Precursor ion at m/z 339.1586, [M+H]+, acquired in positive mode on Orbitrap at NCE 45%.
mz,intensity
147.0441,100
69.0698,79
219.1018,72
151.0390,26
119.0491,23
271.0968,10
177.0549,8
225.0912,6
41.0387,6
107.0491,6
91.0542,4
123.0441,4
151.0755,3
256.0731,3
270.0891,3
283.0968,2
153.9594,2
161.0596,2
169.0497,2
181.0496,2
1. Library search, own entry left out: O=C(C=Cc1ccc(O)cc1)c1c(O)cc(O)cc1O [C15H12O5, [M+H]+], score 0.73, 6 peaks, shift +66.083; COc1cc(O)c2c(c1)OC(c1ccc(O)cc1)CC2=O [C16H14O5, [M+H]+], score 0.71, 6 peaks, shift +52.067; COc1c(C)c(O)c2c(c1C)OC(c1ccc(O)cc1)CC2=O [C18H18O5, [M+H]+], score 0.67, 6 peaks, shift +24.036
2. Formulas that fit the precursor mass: C9H23ClN10S (-0.9 ppm), C21H22O4 (-1.4 ppm), C14H22N6O2S (-3.5 ppm); 29 CHNOPSFCl formulas within 5 ppm
3. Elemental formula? C21H22O4
4. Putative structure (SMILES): COc1cc2c(cc1CC=C(C)C)C(=O)CC(c1ccc(O)cc1)O2
5. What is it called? Bavachinin
6. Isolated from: Cullen corylifolium
